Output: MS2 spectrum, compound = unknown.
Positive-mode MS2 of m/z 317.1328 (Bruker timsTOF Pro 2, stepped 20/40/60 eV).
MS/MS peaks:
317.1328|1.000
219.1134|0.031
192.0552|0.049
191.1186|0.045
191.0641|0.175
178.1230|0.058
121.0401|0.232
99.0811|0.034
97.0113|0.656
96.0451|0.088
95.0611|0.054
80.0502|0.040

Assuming [M+H]+, what neutral mass results? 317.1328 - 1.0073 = 316.1255 Da.
Formula: C17H20N2O2S, +3.1 ppm, RDBE 9 (one of 52 candidates at 10 ppm).
What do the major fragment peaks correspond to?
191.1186 C11H15N2O+, loss of C6H6OS
191.0641 C10H11N2S+, loss of C7H10O2
121.0401 C6H5N2O+, loss of C11H16OS
97.0113 C5H5S+, loss of C12H16N2O2
95.0611 C5H7N2+, loss of C12H14O2S
Parts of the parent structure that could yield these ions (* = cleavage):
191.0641 *N(Cc1ccsc1)c1cccnc1
121.0401 *C(=O)N(*)c1cccnc1
97.0113 *Cc1ccsc1
95.0611 *N(*)c1cccnc1
We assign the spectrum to 3,5-dimethyl-N-(pyridin-3-yl)-N-[(thiophen-3-yl)methyl]oxolane-2-carboxamide, formula C17H20N2O2S, SMILES CC1CC(C)C(C(=O)N(Cc2ccsc2)c2cccnc2)O1.
